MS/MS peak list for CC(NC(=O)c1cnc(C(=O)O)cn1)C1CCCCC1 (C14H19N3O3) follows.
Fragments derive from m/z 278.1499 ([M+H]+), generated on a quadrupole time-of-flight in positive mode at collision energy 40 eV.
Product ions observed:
HIGH	123.0198
MID	69.0706 / 95.0247 / 122.0359 / 150.0297 / 151.0148 / 168.0412
LOW	111.1176
CCS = 170.1
